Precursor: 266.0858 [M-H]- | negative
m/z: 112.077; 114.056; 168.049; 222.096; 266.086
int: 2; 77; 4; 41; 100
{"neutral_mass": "267.0929", "formula": "C13H17NO3S", "fragments": "222.096 C12H16NOS-; 168.049 C8H10NOS-; 114.056 C5H8NO2-", "smiles": "O=C(O)C1CCN(C(=O)CCCc2cccs2)C1", "instrument": "Bruker timsTOF Pro 2", "collision_energy": "20 eV", "ccs": "176.8"}
